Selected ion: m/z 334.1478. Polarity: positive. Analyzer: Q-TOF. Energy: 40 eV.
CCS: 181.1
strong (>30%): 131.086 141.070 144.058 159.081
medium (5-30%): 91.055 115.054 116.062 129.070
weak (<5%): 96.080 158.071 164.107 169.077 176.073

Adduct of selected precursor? [M+H]+. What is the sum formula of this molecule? C18H23NO3S. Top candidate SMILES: C=CCN(C(=O)C1CC1c1cccc(C)c1)C1CCS(=O)(=O)C1. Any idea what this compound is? N-(1,1-dioxo-1lambda6-thiolan-3-yl)-2-(3-methylphenyl)-N-(prop-2-en-1-yl)cyclopropane-1-carboxamide.
